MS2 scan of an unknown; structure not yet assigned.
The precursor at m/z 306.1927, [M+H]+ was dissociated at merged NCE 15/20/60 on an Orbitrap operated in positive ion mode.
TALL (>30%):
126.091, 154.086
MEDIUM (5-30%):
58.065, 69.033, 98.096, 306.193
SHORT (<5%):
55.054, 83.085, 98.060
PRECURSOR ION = C15H24N5O2+
FRAGMENTS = 154.086 C8H12NO2+; 126.091 C7H12NO+; 98.096 C6H12N+; 69.033 C4H5O+; 58.065 C3H8N+
FORMULA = C15H23N5O2
GROUPS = amide, lactam
SMILES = CCC(C(=O)N1CC(n2nc(C)nc2C)C1)N1CCCC1=O
